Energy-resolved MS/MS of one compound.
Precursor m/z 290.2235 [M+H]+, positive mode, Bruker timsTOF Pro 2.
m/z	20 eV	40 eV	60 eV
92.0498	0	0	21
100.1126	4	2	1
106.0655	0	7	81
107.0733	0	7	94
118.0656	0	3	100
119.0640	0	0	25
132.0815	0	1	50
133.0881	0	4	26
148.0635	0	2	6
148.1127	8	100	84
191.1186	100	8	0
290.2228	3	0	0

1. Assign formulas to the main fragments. 191.1186 C11H15N2O+; 148.1127 C10H14N+; 133.0881 C9H11N+; 132.0815 C9H10N+; 107.0733 C7H9N+; 106.0655 C7H8N+; 92.0498 C6H6N+
2. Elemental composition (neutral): C17H27N3O
3. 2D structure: CCC1(C)CN(C(=O)NC(c2ncccc2C)C(C)C)C1
